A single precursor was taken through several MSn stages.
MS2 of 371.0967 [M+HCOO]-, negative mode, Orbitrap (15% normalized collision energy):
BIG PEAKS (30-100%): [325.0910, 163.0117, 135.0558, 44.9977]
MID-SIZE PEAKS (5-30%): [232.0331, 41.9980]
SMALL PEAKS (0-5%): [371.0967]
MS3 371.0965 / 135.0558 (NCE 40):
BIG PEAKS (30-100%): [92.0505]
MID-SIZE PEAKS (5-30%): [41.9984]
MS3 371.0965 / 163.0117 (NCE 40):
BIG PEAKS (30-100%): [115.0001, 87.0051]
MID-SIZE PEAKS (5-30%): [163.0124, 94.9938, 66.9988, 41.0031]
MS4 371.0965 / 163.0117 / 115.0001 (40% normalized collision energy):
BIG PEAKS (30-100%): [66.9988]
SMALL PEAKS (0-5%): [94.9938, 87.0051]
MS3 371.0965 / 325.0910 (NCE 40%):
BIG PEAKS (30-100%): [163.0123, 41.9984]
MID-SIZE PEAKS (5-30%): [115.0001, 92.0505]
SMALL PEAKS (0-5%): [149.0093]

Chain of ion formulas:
C15H14F3N4O4-, minus C8H7F3N2O3 gives C7H7N2O-
C15H14F3N4O4-, minus CH2O2 gives C14H12F3N4O2-
1. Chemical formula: C14H13F3N4O2
2. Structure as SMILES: O=C(NCCn1nc(C(F)(F)F)ccc1=O)Nc1ccccc1
